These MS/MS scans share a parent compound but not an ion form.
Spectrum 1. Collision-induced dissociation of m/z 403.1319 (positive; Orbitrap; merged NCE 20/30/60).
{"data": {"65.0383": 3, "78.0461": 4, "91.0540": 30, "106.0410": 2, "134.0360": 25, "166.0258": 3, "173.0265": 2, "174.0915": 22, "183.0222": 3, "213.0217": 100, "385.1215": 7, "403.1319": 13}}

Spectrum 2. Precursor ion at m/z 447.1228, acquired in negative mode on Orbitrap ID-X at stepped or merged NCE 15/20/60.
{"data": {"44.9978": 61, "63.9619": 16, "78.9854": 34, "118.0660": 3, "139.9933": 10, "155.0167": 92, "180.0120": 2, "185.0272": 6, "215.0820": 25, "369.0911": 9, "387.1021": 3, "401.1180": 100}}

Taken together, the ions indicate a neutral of 402.1246 from 403.1319 as [M+H]+; 402.1246 from 447.1228 as [M+HCOO]-.
{"formula": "C20H22N2O5S", "fragments": "from the [M+HCOO]- precursor, 401.1180 C20H21N2O5S-, 215.0820 C12H11N2O2-, 155.0167 C7H7O2S-, 78.9854 CH3O2S-, 63.9619 O2S-", "smiles": "C(=O)(NC1CCN(Cc2ccccc2)C1=O)c1cc(S(C)(=O)=O)ccc1OC"}
